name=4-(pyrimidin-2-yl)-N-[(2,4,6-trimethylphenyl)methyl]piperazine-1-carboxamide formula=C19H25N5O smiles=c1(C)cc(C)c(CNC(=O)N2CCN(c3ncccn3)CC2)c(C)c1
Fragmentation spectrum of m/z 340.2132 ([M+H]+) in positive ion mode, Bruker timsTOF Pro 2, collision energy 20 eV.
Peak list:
133.101 100 C10H13+
165.114 8 C8H13N4+
191.093 11 C9H11N4O+
206.104 2 C9H12N5O+
220.119 5 C10H14N5O+
